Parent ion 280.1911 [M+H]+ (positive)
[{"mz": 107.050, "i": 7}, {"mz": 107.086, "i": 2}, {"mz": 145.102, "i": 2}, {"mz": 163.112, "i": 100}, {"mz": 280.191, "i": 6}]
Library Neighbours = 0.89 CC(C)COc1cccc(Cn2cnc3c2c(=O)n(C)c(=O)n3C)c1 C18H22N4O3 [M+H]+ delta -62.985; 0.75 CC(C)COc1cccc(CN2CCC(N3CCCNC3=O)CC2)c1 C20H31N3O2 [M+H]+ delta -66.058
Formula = C16H25NO3
Groups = carboxylic acid, secondary amine, benzene ring
Smiles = CC(C)COc1cccc(CNC(C(=O)O)C(C)C)c1
Instrument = Bruker timsTOF Pro 2
Collision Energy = 20 eV
Ccs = 175.1
